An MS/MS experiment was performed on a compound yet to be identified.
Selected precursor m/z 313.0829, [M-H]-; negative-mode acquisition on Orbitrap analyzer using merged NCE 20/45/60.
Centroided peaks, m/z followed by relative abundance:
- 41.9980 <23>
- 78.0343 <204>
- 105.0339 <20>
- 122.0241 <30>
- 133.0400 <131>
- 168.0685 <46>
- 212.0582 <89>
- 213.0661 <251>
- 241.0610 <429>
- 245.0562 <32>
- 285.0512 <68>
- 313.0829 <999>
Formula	C16H14N2O5
Smiles	CCOC(=O)c1c(C)c(=O)oc2c1c(=O)[nH]n2-c1ccccc1
